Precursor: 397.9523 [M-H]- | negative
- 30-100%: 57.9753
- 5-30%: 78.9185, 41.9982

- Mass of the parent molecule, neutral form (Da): 398.9598
- What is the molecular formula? C15H14BrNO3S2
- Formula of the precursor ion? C15H13BrNO3S2-
- Diagnostic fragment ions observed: 78.9185 = bromide; 41.9982 = cyanate
- Groups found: carboxylic acid, lactam, thioether, benzene ring, aryl bromide
- Record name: BH3I-1
- Proposed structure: CC(C)C(C(=O)O)N1C(=O)C(=Cc2ccc(Br)cc2)SC1=S
- MS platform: Orbitrap ID-X
- Collision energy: NCE 60%
